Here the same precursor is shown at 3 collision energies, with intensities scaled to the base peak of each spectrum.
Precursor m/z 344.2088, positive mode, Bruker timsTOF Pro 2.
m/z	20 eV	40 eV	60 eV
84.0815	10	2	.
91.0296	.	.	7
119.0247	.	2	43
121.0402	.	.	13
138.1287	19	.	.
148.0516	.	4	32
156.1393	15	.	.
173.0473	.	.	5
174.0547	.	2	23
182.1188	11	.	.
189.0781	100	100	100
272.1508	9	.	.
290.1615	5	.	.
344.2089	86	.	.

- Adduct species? [M+H]+
- Formula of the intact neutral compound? C18H25N5O2
- Elucidated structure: Cc1nn(C)c2ncc(NC(=O)N3CCC(OC4CCC4)CC3)cc12
